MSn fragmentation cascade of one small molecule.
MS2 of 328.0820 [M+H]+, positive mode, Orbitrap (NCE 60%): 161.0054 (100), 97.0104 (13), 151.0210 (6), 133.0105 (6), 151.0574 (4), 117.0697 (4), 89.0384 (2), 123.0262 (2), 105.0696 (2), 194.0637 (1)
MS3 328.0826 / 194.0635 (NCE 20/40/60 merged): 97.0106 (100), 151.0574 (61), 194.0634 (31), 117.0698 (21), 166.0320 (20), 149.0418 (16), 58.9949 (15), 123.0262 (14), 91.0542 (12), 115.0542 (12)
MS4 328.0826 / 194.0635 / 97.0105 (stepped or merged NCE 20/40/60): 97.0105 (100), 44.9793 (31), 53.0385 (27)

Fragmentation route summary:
C18H18NOS2+, minus C8H6S gives C10H12NOS+, minus C5H7NO gives C5H5S+
- Provide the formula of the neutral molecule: C18H17NOS2
- Translate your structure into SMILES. O=C(c1cc2ccccc2s1)N1CCC(c2ccsc2)CC1
